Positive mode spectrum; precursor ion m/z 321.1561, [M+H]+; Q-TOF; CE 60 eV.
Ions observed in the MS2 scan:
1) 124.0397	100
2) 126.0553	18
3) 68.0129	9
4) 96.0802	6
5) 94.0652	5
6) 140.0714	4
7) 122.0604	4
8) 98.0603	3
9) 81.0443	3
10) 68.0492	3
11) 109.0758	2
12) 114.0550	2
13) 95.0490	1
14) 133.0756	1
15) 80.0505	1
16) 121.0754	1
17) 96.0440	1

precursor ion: C15H21N4O4+
formula: C15H20N4O4
rdbe: 8
smiles: CCc1ocnc1C(=O)N1CC(N2CC(C(=O)NC)CC2=O)C1
